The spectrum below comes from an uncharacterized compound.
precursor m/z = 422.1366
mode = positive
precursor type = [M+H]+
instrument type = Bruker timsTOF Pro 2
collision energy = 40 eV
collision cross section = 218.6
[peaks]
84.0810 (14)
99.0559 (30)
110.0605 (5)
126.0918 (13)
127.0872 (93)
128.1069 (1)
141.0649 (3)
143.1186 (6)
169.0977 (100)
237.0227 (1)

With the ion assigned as [M+H]+, the free molecule has mass 422.1366 - 1.0073 = 421.1293.
Considering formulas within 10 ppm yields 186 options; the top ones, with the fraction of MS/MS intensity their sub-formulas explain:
C16H21F2N3O8 -0.8 ppm, 100%
C23H15N7O2 +1.4 ppm, 100%
C17H22F3N3O4S +2.4 ppm, 100%
No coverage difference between C17H22F3N3O4S and C23H15N7O2 was observed; formula = C17H22F3N3O4S (+2.4 ppm, RDBE 7).
Assigned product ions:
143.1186 C7H15N2O+, loss of C10H8F3NO3S
127.0872 C6H11N2O+, loss of C11H12F3NO3S
126.0918 C7H12NO+, loss of C10H11F3N2O3S
110.0605 C6H8NO+, loss of C11H15F3N2O3S
99.0559 C4H7N2O+, loss of C13H16F3NO3S
84.0810 C5H10N+, loss of C12H13F3N2O4S; tetrahydropyridinium (piperidine type)
The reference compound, CC(=O)NC1CCN(C(=O)NCc2cc(C(F)(F)F)cc(S(C)(=O)=O)c2)CC1, has the formula C17H22F3N3O4S.
